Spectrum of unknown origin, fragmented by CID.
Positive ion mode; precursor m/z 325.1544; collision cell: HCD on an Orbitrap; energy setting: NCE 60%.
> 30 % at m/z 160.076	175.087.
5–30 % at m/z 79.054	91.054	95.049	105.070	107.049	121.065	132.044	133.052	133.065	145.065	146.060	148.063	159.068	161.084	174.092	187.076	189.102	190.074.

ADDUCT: [M+H]+
FORMULA: C19H20N2O3
SMILES: Cc1ccc(OCC(=O)NN=C2CCOc3c(C)cccc32)cc1
